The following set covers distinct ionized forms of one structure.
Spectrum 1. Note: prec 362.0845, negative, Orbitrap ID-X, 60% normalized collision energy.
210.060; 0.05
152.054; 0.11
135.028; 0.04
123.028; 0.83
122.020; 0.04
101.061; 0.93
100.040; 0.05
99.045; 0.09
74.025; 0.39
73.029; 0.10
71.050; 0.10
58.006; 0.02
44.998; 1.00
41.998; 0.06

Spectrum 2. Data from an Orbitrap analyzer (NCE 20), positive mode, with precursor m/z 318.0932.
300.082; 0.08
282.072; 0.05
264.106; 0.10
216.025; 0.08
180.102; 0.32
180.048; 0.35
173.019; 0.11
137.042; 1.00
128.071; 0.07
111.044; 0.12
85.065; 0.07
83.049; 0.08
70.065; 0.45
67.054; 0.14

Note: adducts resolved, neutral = 317.0863 from 362.0845 as [M+HCOO]-, 317.0859 from 318.0932 as [M+H]+.
Q: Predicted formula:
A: C14H20ClNO3S
Q: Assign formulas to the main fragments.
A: from the [M+H]+ precursor, 180.102 C10H14NO2+, 180.048 C9H10NOS+, 137.042 C8H9S+, 70.065 C4H8N+, 67.054 C5H7+
Q: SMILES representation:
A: O=C(NCCCCc1ccc(Cl)s1)C(O)C1(O)CCC1
